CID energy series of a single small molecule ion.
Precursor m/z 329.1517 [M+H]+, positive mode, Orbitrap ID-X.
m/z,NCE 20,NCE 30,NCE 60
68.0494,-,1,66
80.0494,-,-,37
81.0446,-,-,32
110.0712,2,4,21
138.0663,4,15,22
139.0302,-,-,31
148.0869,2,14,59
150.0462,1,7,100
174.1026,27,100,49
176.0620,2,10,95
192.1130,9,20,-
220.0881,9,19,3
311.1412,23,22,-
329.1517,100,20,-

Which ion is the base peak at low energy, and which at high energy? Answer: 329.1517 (C16H18FN6O+) and 150.0462 (C7H5FN3+), respectively.
For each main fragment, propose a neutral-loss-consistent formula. 311.1412 C16H16FN6+; 220.0881 C11H11FN3O+; 192.1130 C10H14N3O+; 176.0620 C9H7FN3+; 174.1026 C10H12N3+; 150.0462 C7H5FN3+; 148.0869 C8H10N3+; 138.0663 C6H8N3O+. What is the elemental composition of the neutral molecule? C16H17FN6O. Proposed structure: N(CC1CCC(c2nc(C3CC3)n[nH]2)O1)c1ncc(C#N)cc1F.
